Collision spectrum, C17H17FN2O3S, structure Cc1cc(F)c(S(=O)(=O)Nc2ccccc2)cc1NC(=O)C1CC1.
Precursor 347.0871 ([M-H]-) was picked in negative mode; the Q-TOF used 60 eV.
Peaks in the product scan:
91.0435 = 0.088
92.0513 = 0.312
102.0355 = 0.058
103.0430 = 0.098 (C7H5N-)
123.0496 = 0.204
130.0295 = 0.133 (C8H4NO-)
134.0406 = 0.031 (C8H5FN-)
145.0399 = 0.065
150.0365 = 1.000 (C8H5FNO-)
170.0613 = 0.051 (C11H8NO-)
172.0760 = 0.026 (C11H10NO-)
173.0639 = 0.073
190.0676 = 0.120 (C11H9FNO-)
191.0753 = 0.283
